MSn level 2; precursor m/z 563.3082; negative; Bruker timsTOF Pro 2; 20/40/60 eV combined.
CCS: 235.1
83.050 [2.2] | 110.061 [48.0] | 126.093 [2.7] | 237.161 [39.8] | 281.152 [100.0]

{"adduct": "[2M-H]-", "formula": "C14H22N2O4", "smiles": "CC(C)(C)C(=O)N1CCN(C(=O)C2(C(=O)O)CC2)CC1", "name": "1-[4-(2,2-dimethylpropanoyl)piperazine-1-carbonyl]cyclopropane-1-carboxylic acid"}
